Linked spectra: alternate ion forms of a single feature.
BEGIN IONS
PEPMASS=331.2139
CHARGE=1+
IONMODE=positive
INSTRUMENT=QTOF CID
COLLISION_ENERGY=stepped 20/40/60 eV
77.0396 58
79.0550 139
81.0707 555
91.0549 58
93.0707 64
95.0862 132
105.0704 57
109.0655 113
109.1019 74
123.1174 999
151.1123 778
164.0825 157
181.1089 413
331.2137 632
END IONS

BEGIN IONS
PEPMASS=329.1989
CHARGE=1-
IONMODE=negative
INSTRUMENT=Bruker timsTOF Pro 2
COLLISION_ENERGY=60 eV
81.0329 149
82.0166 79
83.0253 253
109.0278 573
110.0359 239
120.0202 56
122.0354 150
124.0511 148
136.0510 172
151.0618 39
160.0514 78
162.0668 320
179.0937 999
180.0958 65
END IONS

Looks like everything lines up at 330.2066 from 331.2139 as [M+H]+, 330.2062 from 329.1989 as [M-H]- neutral.
- Best-fit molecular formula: C18H26N4O2
- Interpreted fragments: from the [M-H]- precursor, 179.0937 C8H11N4O-; 162.0668 C8H8N3O-; 136.0510 C6H6N3O-; 122.0354 C5H4N3O-; 110.0359 C4H4N3O-
- Propose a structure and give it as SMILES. CC(C)=CC1C(C(=O)NC2CCN(c3ncc[nH]c3=O)C2)C1(C)C
